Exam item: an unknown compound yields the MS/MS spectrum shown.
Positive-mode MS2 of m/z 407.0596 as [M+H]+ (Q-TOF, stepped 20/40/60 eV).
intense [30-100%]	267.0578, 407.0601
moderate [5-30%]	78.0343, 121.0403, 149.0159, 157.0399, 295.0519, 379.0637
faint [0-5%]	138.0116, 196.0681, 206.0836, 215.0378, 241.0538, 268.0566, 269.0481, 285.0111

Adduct [M+H]+ -> M = 407.0596 - 1.0073 = 406.0523 Da
275 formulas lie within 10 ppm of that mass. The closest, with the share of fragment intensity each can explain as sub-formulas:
C14H14Cl2F2N6O2 0.0 ppm, 100%
C17H9F3N4O5 -0.4 ppm, 100%
C12H15N4O10P -0.6 ppm, 100%
C22H12ClFN2O3 +0.7 ppm, 100%
C15H14N6O4S2 +1.3 ppm, 100%
Fragments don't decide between C22H12ClFN2O3 and C17H9F3N4O5 here. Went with C22H12ClFN2O3 (+0.7 ppm, RDBE 17).
Interpretation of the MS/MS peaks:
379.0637 C21H13ClFN2O2+, loss of carbon monoxide (CO)
285.0111 C16H7ClFO2+, loss of C6H6N2O
78.0343 C5H4N+, loss of C17H9ClFNO3
Fragmentation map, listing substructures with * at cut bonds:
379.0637 *c1oc2ccc(F)cc2c(=O)c1C(c1ccc(Cl)cc1)N(*)c1ccccn1
285.0111 *c1oc2ccc(F)cc2c(=O)c1C(*)c1ccc(Cl)cc1
78.0343 *c1ccccn1
The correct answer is 1-(4-chlorophenyl)-7-fluoro-2-(pyridin-2-yl)-1H,2H,3H,9H-chromeno[2,3-c]pyrrole-3,9-dione, C22H12ClFN2O3, SMILES O=C1c2oc3ccc(F)cc3c(=O)c2C(c2ccc(Cl)cc2)N1c1ccccn1.
